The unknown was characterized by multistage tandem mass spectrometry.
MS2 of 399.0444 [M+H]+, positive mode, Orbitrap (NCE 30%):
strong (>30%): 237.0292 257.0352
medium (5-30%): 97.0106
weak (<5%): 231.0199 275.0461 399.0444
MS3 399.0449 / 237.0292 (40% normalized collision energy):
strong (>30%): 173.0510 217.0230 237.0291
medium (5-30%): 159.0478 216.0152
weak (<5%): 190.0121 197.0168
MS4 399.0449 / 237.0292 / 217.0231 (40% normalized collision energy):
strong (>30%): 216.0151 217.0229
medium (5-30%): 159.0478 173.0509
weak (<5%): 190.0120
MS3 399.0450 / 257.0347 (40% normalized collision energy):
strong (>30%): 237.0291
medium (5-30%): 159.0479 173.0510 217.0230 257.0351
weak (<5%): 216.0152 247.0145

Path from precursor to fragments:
C17H14F3N2O2S2+, minus C6H7FO2S gives C11H7F2N2S+, minus FH gives C11H6FN2S+
{"formula": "C17H13F3N2O2S2", "smiles": "O=C(Cc1cccs1)OC1CN(c2nc3c(C(F)(F)F)cccc3s2)C1"}
